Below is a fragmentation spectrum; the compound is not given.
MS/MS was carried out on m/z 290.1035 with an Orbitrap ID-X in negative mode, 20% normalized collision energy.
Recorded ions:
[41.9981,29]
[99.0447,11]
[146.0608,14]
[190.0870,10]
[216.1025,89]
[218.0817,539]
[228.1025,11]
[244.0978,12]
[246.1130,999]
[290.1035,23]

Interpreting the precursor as [M-H]- gives M = 290.1035 + 1.0073, i.e. 291.1108 Da.
Candidate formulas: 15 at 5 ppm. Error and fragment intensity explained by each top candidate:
C15H17NO5 +0.4 ppm, 100%
C7H19ClFN5O4 -0.6 ppm, 96%
C13H19F2NO2S +1.1 ppm, 94%
C9H18N5O4P +3.9 ppm, 40%
Final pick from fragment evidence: C15H17NO5, at +0.4 ppm, RDBE 8.
Fragments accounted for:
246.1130 C14H16NO3-, loss of carbon dioxide (CO2)
218.0817 C12H12NO3-, loss of C3H4O2
216.1025 C13H14NO2-, loss of C2H2O3
Portions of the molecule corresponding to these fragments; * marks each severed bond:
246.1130 *C(NC(=O)C1CCCO1)c1ccc2c(c1)CCO2
These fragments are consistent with 2-(2,3-dihydro-1-benzofuran-5-yl)-2-{[(2S)-oxolan-2-yl]formamido}acetic acid, C15H17NO5 (O=C(NC(C(=O)O)c1ccc2c(c1)CCO2)C1CCCO1).
